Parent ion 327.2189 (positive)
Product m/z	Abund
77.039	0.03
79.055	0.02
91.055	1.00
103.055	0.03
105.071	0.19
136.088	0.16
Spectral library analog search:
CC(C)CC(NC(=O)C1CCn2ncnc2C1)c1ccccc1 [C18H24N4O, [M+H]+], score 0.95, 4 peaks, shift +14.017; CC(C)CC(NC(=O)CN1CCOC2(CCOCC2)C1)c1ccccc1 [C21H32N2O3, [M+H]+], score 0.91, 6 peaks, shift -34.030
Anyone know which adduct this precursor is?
[M+H]+
Formula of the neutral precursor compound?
C19H26N4O
Canonical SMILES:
Cc1nc2n(n1)CCCC2NC(=O)C(Cc1ccccc1)C(C)C
Which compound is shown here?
2-benzyl-3-methyl-N-{2-methyl-5H,6H,7H,8H-[1,2,4]triazolo[1,5-a]pyridin-8-yl}butanamide
Which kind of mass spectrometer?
Bruker timsTOF Pro 2
Which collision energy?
60 eV
CCS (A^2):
175.2
